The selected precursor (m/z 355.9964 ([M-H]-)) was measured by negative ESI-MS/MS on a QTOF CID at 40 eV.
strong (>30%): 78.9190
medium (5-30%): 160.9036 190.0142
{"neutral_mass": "357.0034", "formula": "C14H16BrNO3S", "diagnostic_ions": "78.9190 = bromide", "smiles": "C1CCC2CC(C(=O)O)N(C(=O)c3sccc3Br)C2C1"}
